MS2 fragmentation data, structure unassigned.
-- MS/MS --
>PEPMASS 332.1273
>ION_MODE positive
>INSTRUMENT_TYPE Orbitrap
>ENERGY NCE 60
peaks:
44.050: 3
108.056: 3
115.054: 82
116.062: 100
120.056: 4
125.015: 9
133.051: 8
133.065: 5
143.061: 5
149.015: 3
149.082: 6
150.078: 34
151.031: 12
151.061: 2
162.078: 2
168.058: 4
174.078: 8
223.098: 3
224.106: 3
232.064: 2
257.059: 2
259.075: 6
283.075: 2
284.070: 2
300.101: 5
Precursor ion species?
[M+H]+
Predicted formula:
C16H18ClN5O
Can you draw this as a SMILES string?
n1cnc2c(cnn2C)c1NCC(C)(OC)c1cccc(Cl)c1
